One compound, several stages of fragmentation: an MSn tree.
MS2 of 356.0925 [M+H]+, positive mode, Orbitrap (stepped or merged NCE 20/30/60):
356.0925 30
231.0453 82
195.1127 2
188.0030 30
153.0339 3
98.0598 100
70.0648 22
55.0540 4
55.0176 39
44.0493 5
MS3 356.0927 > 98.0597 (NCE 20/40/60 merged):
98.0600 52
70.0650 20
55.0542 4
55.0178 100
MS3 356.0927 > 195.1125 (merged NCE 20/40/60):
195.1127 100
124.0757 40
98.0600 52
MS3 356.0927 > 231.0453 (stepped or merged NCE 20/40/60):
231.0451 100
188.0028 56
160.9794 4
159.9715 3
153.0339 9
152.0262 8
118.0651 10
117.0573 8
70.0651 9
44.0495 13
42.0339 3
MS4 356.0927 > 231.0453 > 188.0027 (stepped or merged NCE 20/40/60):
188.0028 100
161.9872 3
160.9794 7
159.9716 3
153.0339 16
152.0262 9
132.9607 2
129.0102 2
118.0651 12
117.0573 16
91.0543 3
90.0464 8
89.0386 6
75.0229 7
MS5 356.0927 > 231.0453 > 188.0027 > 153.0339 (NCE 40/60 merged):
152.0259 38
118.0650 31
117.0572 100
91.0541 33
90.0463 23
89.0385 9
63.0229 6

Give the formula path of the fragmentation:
C16H20Cl2N3O2+ -(C11H12Cl2N2O)-> C5H8NO+
C16H20Cl2N3O2+ -(C6H5Cl2N)-> C10H15N2O2+
C16H20Cl2N3O2+ -(C6H7NO2)-> C10H13Cl2N2+ -(C2H5N)-> C8H8Cl2N+ -(Cl)-> C8H8ClN+
FORMULA	C16H19Cl2N3O2
NAME	(6R)-6-[4-(2,6-dichlorophenyl)piperazine-1-carbonyl]piperidin-2-one
SMILES	O=C1CCCC(C(=O)N2CCN(c3c(Cl)cccc3Cl)CC2)N1
